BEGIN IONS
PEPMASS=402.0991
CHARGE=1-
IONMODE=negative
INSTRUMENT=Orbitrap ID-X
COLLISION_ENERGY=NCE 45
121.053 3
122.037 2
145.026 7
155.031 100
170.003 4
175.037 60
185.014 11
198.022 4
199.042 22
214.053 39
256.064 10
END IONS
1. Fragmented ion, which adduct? [M-H]-
2. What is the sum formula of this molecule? C18H20F3NO4S
3. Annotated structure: C(C)Oc1ccc(S(=O)(=O)NCC(O)c2ccc(C(F)(F)F)cc2)cc1C
